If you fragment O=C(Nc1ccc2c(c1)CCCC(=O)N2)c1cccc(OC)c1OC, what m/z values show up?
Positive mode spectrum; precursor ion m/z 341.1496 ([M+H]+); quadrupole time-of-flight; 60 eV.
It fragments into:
INTENSE at m/z 122.037, 121.029, 165.055, 159.092, 77.039.
MODERATE at m/z 149.024, 150.032, 177.102, 158.084, 121.077, 144.080, 176.095, 132.081, 131.072, 107.013, 92.026, 120.021, 143.073, 265.097, 94.042.
